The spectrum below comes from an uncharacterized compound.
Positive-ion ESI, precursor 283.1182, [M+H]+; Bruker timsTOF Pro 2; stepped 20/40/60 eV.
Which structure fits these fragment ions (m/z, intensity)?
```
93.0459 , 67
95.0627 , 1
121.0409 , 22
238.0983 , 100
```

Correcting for [M+H]+, the parent compound comes out at 283.1182 - 1.0073 = 282.1109 Da.
Neutral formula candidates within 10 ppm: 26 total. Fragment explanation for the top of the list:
C15H14N4O2 -2.7 ppm, 99%
C8H11FN10O +2.8 ppm, 100%
C12H15FN4O3 -6.7 ppm, 100%
Parsimony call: C15H14N4O2 (-2.7 ppm, RDBE 11) beats C8H11FN10O, which covers the fragments equally but needs more heteroatom kinds.
Assign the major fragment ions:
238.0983 C14H12N3O+, loss of formamide (or NH3 + CO) (CH3NO)
121.0409 C6H5N2O+, loss of C9H10N2O
93.0459 C5H5N2+, loss of C10H10N2O2
Answer: C15H14N4O2, Cc1cnc(C(=O)N2c3ccccc3CC2C(N)=O)cn1
